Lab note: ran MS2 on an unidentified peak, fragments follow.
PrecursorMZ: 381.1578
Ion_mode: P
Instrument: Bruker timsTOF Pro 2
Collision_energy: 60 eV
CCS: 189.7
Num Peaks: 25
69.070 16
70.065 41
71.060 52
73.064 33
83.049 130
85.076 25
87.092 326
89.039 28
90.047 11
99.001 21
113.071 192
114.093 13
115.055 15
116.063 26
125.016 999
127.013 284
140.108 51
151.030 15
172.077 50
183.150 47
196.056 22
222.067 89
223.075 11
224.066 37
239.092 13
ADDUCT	[M+H]+
FORMULA	C19H25ClN2O4
SMILES	CC(C)(CC(=O)O)CC(=O)N1CCN(C(=O)Cc2ccccc2Cl)CC1
